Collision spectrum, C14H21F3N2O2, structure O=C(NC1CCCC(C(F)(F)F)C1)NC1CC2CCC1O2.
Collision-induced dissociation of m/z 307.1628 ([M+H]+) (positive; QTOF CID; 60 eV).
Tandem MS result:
30-100%: 77.0389 / 79.0545 / 96.0809 | 5-30%: 67.0546 / 70.0652 / 72.0445 / 80.0498 / 81.0574 / 91.0543 / 97.0651 / 109.0454 / 111.0608 / 114.0917 / 131.0672 | 0-5%: 69.0699 / 103.0354
